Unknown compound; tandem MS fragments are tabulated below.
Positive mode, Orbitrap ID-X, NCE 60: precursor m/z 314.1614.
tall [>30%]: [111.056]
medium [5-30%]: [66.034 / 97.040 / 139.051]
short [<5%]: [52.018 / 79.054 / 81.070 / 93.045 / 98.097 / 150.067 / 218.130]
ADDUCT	[M+H]+
NEUTRAL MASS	313.1539
FORMULA	C16H19N5O2
SMILES	O(CC1CCN(C(=O)c2cnc(C)cn2)CC1)c1ncccn1
